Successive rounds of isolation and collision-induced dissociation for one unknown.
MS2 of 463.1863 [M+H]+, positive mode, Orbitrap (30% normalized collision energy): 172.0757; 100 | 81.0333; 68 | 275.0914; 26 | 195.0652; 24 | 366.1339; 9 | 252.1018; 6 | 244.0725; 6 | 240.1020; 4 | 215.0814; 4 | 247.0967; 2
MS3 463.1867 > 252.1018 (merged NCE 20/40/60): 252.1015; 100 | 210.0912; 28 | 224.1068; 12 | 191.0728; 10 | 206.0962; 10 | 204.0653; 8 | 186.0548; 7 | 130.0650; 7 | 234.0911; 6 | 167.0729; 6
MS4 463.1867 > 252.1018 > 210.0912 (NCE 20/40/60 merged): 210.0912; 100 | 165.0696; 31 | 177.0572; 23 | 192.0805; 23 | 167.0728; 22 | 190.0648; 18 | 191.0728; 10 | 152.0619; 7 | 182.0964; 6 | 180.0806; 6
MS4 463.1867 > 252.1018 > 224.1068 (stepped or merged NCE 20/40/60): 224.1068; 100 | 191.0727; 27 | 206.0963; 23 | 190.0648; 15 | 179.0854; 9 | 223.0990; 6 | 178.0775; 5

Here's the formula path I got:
C26H27N2O6+ -(C10H13NO4)-> C16H14NO2+ -(C2H2O)-> C14H12NO+
C26H27N2O6+ -(C10H13NO4)-> C16H14NO2+ -(CO)-> C15H14NO+
What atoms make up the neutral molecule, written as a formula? C26H26N2O6
Molecular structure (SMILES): COc1cc(C(=O)N(Cc2ccco2)Cc2cc3ccc(C)cc3[nH]c2=O)cc(OC)c1OC
